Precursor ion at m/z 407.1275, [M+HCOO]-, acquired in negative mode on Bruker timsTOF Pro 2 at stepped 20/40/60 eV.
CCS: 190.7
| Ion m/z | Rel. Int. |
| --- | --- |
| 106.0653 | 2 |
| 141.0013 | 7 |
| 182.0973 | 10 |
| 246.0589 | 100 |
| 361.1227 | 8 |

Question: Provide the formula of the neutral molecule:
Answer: C18H22N2O4S
Question: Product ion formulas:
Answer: 361.1227 C18H21N2O4S-; 246.0589 C13H12NO2S-; 141.0013 C6H5O2S-
Question: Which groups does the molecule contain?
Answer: amide, alcohol, aniline nitrogen, sulfonamide, benzene ring
Question: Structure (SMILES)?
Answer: C(CN(c1ccc(C)cc1)S(=O)(=O)c1ccccc1)C(=O)NCCO
Question: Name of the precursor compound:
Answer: N-(2-hydroxyethyl)-3-[N-(4-methylphenyl)benzenesulfonamido]propanamide
